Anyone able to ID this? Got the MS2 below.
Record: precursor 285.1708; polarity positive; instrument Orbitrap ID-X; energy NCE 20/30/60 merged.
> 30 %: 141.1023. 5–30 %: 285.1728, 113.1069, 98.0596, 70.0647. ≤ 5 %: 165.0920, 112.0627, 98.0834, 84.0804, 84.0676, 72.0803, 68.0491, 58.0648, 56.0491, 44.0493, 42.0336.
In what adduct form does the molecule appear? [M+H-H2O]+. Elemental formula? C16H22N4O2. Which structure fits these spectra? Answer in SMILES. Cc1cccc(OCC2CCCN(Cc3noc(C)n3)C2)n1. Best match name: 2-methyl-6-({1-[(5-methyl-1,2,4-oxadiazol-3-yl)methyl]piperidin-3-yl}methoxy)pyridine.
